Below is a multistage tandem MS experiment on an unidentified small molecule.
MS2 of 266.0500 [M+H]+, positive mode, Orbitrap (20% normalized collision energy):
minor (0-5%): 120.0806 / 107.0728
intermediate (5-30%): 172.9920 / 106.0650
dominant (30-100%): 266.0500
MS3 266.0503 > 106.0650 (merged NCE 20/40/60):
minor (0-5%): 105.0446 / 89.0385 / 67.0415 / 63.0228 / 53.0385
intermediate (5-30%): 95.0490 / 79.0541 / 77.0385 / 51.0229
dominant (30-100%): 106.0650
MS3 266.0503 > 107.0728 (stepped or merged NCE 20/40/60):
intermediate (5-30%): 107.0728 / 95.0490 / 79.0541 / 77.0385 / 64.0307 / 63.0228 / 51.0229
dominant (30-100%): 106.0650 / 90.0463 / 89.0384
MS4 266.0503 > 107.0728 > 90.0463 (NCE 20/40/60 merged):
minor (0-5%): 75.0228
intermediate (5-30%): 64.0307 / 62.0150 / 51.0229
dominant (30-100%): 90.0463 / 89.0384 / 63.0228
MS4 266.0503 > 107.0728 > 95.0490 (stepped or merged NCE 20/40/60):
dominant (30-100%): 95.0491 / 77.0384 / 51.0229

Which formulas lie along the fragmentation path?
C14H14Cl2N+ -(C7H6Cl2)-> C7H8N+
C14H14Cl2N+ -(C7H5Cl2)-> C7H9N+ -(H3N)-> C7H6+
From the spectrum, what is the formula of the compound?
C14H13Cl2N
Best-matching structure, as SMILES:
Nc1ccc(CCc2ccc(Cl)c(Cl)c2)cc1
What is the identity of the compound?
4-(3,4-Dichlorophenethyl)aniline
